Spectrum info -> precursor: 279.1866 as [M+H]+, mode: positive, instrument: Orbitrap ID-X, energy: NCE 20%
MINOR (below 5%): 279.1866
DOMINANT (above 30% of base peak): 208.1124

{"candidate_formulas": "C16H23FN2O (-0.4 ppm), C18H27Cl (-2.9 ppm), C19H22N2 (+3.7 ppm), C13H24F2N2O2 (-4.5 ppm)", "formula": "C19H22N2", "precursor_ion": "C19H23N2+", "fragments": "208.1124 C15H14N+", "neutral_losses": "C4H9N (pyrrolidine) to 208.1124", "class": "Benzenoids > Benzene and substituted derivatives > Styrenes", "smiles": "Cc1ccc(C(=CCN2CCCC2)c2ccccn2)cc1", "name": "triprolidine"}
